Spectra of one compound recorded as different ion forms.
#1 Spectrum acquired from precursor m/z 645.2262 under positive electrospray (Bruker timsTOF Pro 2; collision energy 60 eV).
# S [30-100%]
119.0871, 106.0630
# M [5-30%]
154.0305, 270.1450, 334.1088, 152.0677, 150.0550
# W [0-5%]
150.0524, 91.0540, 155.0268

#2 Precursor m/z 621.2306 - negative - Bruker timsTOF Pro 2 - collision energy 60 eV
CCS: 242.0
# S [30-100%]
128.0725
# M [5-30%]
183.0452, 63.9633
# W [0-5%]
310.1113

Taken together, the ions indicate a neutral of 311.1185 from 645.2262 as [2M+Na]+; 311.1189 from 621.2306 as [2M-H]-.
Formula	C15H21NO4S
Fragments	from the [2M+Na]+ precursor, 334.1088 C15H21NNaO4S+; 154.0305 C5H9NNaOS+; 152.0677 C6H11NNaO2+; 119.0871 C9H11+; 106.0630 C5H9NNa+
Smiles	CCc1ccc(CS(=O)(=O)N2CCCCC2C(=O)O)cc1
